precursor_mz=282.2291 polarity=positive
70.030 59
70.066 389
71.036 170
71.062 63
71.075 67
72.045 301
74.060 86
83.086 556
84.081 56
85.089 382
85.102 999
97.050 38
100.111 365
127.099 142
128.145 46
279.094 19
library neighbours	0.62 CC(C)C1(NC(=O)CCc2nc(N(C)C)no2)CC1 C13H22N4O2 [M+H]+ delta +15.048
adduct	[M+H]+
candidate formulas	C14H27N5O (+0.9 ppm), C11H28FN5O2 (-3.1 ppm)
formula	C14H27N5O
fragments	127.099 C5H11N4+; 100.111 C6H14N+; 85.102 C6H13+; 85.089 C5H11N+; 83.086 C6H11+; 72.045 C3H6NO+; 71.036 CH3N4+; 70.066 C4H8N+
smiles	CC(C)(C)c1nnnn1C(C)C(=O)NC(C)C(C)(C)C
instrument	Bruker timsTOF Pro 2
collision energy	60 eV
ccs	172.4
